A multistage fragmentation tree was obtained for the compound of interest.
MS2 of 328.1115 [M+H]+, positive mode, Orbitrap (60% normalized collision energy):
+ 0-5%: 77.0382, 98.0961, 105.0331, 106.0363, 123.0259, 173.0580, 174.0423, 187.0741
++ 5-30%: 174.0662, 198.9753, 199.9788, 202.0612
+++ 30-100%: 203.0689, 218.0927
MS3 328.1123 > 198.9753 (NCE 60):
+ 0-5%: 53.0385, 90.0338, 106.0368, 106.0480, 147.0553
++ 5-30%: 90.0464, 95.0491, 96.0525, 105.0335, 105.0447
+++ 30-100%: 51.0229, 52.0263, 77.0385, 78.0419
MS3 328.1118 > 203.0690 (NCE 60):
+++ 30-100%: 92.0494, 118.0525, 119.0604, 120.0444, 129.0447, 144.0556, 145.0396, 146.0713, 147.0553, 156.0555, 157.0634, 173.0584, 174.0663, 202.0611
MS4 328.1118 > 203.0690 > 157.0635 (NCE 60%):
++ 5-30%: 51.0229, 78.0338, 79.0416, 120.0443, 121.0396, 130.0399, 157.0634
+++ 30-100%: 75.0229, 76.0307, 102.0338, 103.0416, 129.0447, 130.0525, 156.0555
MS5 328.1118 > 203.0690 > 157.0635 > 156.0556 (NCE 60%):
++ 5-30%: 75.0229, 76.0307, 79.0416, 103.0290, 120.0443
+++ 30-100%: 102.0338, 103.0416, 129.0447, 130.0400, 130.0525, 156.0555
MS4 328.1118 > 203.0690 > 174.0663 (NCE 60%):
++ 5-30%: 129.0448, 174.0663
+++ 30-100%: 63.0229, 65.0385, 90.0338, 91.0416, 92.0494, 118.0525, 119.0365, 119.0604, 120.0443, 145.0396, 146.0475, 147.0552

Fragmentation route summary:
C17H18N3O2S+ -(C7H9S)-> C10H9N3O2+ -(CH2O2)-> C9H7N3+ -(H)-> C9H6N3+
C17H18N3O2S+ -(C7H9S)-> C10H9N3O2+ -(CHO)-> C9H8N3O+
- Give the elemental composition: C17H17N3O2S
- Deduced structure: c1nc(N2CCc3sccc3C2)c2cc(OC)c(OC)cc2n1
